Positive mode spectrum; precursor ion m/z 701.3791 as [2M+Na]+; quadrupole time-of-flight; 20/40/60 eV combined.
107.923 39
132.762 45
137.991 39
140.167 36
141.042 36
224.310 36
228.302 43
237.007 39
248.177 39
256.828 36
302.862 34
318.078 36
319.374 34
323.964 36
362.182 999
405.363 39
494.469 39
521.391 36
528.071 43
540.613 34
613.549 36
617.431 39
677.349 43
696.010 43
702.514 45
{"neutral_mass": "339.1947", "formula": "C20H25N3O2", "precursor_ion": "C40H50N6NaO4+", "smiles": "CC(NC(=O)NCCC1CCCO1)c1ccc(-c2cccnc2)cc1"}
